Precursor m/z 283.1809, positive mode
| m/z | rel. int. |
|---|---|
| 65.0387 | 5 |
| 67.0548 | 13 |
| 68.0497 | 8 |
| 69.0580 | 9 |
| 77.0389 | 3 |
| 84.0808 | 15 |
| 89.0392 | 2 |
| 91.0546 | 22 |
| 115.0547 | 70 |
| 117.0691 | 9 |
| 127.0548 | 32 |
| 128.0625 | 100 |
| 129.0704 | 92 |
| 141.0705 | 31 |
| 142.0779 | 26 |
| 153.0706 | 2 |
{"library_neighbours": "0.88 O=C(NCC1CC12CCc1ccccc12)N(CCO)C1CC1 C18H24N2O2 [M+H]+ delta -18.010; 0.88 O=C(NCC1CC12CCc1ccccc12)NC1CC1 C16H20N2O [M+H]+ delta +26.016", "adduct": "[M+H-H2O]+", "formula": "C18H24N2O2", "fragments": "141.0705 C11H9+; 129.0704 C10H9+; 128.0625 C10H8+; 127.0548 C10H7+; 115.0547 C9H7+", "smiles": "O=C(NCC(O)C1CC1)NCC1CC12CCc1ccccc12", "instrument": "Bruker timsTOF Pro 2", "collision_energy": "60 eV", "ccs": "164.7"}
